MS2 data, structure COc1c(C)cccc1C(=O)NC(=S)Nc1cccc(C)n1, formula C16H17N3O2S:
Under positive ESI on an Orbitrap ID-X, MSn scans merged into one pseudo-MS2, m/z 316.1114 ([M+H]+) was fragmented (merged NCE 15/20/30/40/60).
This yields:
(65.038; 66) (78.046; 6)[C6H6+]
(91.054; 38)[C7H7+] (92.049; 39)[C6H6N+]
(105.033; 4)[C7H5O+] (106.041; 6)[C7H6O+]
(110.060; 46) (149.060; 46)[C9H9O2+]
(151.032; 100)[C7H7N2S+] (166.086; 18)[C9H12NO2+]
(316.111; 25)[C16H18N3O2S+]
